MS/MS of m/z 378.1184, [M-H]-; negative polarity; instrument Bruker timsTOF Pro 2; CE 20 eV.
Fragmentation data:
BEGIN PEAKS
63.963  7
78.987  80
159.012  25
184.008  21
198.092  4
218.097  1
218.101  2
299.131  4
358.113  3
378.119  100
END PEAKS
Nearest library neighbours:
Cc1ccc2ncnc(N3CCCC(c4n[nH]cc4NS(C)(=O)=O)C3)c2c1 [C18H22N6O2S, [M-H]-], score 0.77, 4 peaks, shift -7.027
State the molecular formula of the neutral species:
C19H22FNO4S
Label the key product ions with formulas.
198.092 C13H12NO-; 184.008 C7H6NO3S-; 159.012 C6H7O3S-; 78.987 CH3O2S-; 63.963 O2S-
Can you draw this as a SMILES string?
CS(=O)(=O)Cc1ccc(C(=O)NC(c2ccccc2F)C2CCCC2)o1
